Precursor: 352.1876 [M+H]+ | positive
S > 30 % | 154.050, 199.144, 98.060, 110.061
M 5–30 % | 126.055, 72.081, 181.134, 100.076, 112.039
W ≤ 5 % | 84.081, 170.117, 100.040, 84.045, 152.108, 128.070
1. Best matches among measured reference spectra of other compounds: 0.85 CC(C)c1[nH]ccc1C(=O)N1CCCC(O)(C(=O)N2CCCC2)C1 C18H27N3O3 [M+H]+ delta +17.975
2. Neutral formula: C17H25N3O5
3. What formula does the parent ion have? C17H26N3O5+
4. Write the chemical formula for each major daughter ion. 199.144 C10H19N2O2+; 154.050 C7H8NO3+; 98.060 C5H8NO+
5. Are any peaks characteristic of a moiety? 84.081 = tetrahydropyridinium (piperidine type)
6. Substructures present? amide; imide; alcohol; piperidine; pyrrolidine
7. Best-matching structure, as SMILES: O=C(CCN1C(=O)CCC1=O)N1CCCC(O)(C(=O)N2CCCC2)C1
8. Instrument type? Bruker timsTOF Pro 2
9. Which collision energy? 40 eV
10. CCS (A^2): 177.5
